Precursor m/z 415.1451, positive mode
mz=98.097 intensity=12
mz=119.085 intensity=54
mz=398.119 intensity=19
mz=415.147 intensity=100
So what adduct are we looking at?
[M+H]+
Candidate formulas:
C17H20F6N2O3 (0.0 ppm), C14H25Cl2F5N4 (+0.4 ppm), C12H26F4N4O3S2 (-1.0 ppm), C26H23O3P (-1.6 ppm), C11H25F3N4O7S (-4.3 ppm); 95 CHNOPSFCl formulas within 5 ppm
Formula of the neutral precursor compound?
C17H20F6N2O3
Fragment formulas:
398.119 C17H18F6NO3+, 98.097 C6H12N+
Functional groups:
amide, secondary amine, benzene ring, piperidine, trifluoromethyl
Compound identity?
flecainide
Best-matching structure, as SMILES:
O(CC(F)(F)F)c1ccc(OCC(F)(F)F)cc1C(=O)NCC1CCCCN1
Instrument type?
Orbitrap ID-X
Energy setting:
20% (normalized)
